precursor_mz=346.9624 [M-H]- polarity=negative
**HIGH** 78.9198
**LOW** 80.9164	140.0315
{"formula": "C10H10BrFN4O2S", "fragments": "78.9198 Br-", "groups": "sulfonamide, benzene ring, aryl fluoride, aryl bromide", "smiles": "S(=O)(=O)(NCc1ncnn1C)c1c(F)cccc1Br", "name": "2-bromo-6-fluoro-N-[(1-methyl-1H-1,2,4-triazol-5-yl)methyl]benzene-1-sulfonamide", "instrument": "Bruker timsTOF Pro 2", "collision_energy": "60 eV", "ccs": "160.7"}
